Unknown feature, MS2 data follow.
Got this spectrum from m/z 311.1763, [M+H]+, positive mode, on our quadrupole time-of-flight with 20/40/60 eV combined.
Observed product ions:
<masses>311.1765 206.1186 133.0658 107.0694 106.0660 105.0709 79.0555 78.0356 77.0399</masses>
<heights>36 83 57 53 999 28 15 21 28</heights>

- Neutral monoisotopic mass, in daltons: 310.1681
- Top-ranked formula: C19H22N2O2
- Annotated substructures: amide, benzene ring, pyridine
- In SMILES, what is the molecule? O=C(CC1CCOc2ccccc21)N(C)CCc1ccncc1
